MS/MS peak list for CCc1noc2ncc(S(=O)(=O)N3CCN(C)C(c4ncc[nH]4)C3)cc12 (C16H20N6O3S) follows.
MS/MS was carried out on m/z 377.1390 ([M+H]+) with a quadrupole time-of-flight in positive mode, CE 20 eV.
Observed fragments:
69.045 56 C3H5N2+
97.076 7 C5H9N2+
98.083 4 C5H10N2+
309.102 69 C13H17N4O3S+
311.100 6
377.140 100 C16H21N6O3S+
Collision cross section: 190.1
